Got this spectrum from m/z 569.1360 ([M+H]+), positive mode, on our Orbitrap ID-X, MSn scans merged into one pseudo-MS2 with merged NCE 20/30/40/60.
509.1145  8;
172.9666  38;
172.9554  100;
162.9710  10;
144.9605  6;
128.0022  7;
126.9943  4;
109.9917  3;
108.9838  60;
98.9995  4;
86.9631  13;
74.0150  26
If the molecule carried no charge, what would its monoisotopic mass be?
568.1280
Formula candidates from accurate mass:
C28H26Cl2N4O5 (+1.2 ppm), C16H26Cl2F4N10O2S (+2.3 ppm), C26H21N10O2PS (-3.5 ppm), C19H22ClF5N10OS (-3.6 ppm); 416 CHNOPSFCl formulas within 5 ppm
Q: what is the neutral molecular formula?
C28H26Cl2N4O5
Which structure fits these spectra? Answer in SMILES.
COC(=O)C(Cc1ccc(-n2c(=O)c3cc(N(C)C)ccc3n(C)c2=O)cc1)NC(=O)c1c(Cl)cccc1Cl
What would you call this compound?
Carotegrast methyl
